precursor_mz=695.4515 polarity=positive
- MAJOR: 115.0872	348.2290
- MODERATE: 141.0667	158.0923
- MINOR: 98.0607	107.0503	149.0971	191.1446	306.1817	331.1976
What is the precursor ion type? [2M+H]+
Q: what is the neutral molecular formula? C19H29N3O3
Which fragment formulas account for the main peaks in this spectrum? 348.2290 C19H30N3O3+; 306.1817 C16H24N3O3+; 158.0923 C6H12N3O2+; 149.0971 C10H13O+; 141.0667 C6H9N2O2+; 115.0872 C5H11N2O+
Output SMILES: CC(CCc1ccc(OC(C)C)cc1)NC(=O)N1CCC(C(N)=O)C1
Instrument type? Bruker timsTOF Pro 2
Which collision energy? 40 eV
Collision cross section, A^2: 264.2
